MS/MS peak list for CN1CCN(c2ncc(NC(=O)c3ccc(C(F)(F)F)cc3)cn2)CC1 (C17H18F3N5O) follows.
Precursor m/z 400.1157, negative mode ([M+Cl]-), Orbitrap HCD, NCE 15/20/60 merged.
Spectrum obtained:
145.0264 536; 189.0162 29; 218.1042 144; 332.0188 21; 364.1387 999
